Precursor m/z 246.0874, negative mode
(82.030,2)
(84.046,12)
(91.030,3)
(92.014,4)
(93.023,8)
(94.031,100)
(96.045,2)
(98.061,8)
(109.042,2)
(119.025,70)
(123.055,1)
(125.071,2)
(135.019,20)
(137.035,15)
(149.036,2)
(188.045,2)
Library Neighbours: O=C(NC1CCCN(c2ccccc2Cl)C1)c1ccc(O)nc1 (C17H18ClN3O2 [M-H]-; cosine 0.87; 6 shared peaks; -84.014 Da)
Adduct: [M-H]-
Formula: C12H13N3O3
Smiles: Cc1noc(C)c1CNC(=O)c1ccc(O)nc1
Instrument: Bruker timsTOF Pro 2
Collision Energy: 40 eV
Ccs: 162.8
